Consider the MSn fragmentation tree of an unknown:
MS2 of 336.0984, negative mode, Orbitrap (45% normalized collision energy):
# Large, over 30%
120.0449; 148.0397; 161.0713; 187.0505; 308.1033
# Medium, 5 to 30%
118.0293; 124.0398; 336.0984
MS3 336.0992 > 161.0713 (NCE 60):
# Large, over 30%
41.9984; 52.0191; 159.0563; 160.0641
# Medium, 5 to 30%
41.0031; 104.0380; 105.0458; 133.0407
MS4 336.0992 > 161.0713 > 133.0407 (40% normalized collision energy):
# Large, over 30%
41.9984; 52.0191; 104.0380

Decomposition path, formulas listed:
C18H14N3O4- -(C9H5NO3)-> C9H9N2O- -(C2H4)-> C7H5N2O-
Q: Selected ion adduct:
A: [M-H]-
Q: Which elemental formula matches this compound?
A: C18H15N3O4
Q: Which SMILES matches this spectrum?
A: O=C1CCc2cc(NC(=O)c3ccc4c(c3)OCC(=O)N4)ccc2N1
